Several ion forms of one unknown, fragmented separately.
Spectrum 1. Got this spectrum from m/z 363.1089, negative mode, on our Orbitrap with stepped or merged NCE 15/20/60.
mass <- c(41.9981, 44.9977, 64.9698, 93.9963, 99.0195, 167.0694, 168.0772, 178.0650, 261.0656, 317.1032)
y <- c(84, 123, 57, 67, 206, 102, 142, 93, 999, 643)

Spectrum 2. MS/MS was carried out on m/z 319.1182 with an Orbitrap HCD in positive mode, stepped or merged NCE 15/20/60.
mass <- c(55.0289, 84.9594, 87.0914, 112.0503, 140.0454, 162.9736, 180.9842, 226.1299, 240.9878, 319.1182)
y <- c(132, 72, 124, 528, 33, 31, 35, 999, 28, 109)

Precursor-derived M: 318.1107 from 363.1089 as [M+HCOO]-; 318.1109 from 319.1182 as [M+H]+.
{"formula": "C10H18N6O4S", "fragments": "from the [M+H]+ precursor, 226.1299 C9H16N5O2+; 140.0454 C5H6N3O2+; 112.0503 C4H6N3O+; 87.0914 C4H11N2+", "smiles": "CNS(=O)(=O)N1CCN(C(=O)Cn2ncn(C)c2=O)CC1"}
